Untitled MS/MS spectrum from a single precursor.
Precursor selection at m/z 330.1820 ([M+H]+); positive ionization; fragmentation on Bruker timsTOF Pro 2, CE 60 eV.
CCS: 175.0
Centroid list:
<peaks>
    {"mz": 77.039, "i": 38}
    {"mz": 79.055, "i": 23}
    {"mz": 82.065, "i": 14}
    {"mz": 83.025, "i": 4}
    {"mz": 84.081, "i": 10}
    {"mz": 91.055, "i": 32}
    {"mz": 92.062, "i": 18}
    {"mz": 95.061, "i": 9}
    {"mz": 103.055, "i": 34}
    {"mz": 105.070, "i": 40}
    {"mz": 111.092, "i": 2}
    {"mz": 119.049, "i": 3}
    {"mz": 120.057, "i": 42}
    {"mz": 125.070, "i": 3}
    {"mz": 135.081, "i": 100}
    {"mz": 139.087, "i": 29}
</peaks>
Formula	C18H23N3O3
Smiles	COc1cc(CC(=O)N2CCCC(c3nc(C)no3)C2)ccc1C
